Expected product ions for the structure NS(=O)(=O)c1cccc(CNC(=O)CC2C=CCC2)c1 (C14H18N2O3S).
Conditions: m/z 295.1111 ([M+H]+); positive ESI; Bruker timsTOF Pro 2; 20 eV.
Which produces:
- 79.0549; 6% [C6H7+]
- 81.0706; 8% [C6H9+]
- 83.0861; 15% [C6H11+]
- 91.0549; 3% [C7H7+]
- 139.0219; 8% [C7H7OS+]
- 155.0166; 3% [C7H7O2S+]
- 170.0273; 42% [C7H8NO2S+]
- 187.0553; 3% [C7H11N2O2S+]
- 196.0073; 3% [C8H6NO3S+]
- 213.0337; 10% [C8H9N2O3S+]
- 253.1014; 8% [C12H17N2O2S+]
- 260.0741; 2% [C14H14NO2S+]
- 278.0854; 3% [C14H16NO3S+]
- 295.1117; 100% [C14H19N2O3S+]
